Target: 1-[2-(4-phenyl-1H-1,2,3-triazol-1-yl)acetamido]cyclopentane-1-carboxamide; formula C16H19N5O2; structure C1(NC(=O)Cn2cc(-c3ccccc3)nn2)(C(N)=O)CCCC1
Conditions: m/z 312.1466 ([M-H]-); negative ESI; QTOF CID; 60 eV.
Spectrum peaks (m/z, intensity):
(95.025,91) <C4H3N2O->
(101.040,988)
(116.051,1000)
(117.046,343)
(118.065,62)
(127.087,243) <C6H11N2O->
(144.057,308) <C8H6N3->
(171.056,81) <C10H7N2O->
CCS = 179.0
